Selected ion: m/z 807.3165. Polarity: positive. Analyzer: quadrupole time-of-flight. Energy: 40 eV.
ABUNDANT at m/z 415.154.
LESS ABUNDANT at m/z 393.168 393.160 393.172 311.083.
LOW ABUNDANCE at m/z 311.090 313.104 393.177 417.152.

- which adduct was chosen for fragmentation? [2M+Na]+
- Theoretical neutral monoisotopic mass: 392.1617
- Elemental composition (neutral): C16H28N2O7S
- Elucidated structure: CS(=O)(=O)N(CC(=O)O)CC1CN(C(=O)COC2CCCCC2)CCO1
